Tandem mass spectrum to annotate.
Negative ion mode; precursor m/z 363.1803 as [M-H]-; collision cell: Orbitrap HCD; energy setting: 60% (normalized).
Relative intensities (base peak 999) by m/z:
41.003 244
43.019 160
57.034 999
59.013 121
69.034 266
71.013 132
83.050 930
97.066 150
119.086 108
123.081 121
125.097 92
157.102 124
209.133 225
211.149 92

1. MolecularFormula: C20H28O6
2. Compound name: Andrographic acid
3. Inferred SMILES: C=C1CCC2C(C)(CO)C(O)CCC2(C)C1C=CC(=CC(=O)O)C(=O)O
4. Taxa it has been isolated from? Andrographis paniculata
